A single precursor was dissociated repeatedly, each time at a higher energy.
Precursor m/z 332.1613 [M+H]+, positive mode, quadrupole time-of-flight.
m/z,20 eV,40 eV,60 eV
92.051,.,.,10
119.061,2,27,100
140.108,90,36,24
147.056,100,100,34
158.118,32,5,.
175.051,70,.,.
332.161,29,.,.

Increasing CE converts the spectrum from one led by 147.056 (C8H7N2O+) to one led by 119.061 (C7H7N2+).
- Which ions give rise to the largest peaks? 175.051 C9H7N2O2+; 158.118 C8H16NO2+; 147.056 C8H7N2O+; 140.108 C8H14NO+; 119.061 C7H7N2+
- Formula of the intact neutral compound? C17H21N3O4
- Structure, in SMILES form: O=C(O)CCC1CCCCN1C(=O)Cn1c(=O)[nH]c2ccccc21
